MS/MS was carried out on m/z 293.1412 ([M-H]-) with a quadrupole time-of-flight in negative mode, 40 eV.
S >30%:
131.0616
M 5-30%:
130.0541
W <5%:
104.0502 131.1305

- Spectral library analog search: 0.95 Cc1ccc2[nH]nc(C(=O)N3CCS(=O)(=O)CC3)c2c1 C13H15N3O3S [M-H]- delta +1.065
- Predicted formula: C17H18N4O
- Formula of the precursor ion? C17H17N4O-
- Compound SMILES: Cc1ccc2[nH]nc(C(=O)Nc3ccccc3N(C)C)c2c1
- What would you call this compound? N-[2-(dimethylamino)phenyl]-5-methyl-1H-indazole-3-carboxamide
